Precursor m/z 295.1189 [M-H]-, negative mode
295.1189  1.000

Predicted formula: C16H16N4O2. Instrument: Orbitrap ID-X. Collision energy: NCE 20%.
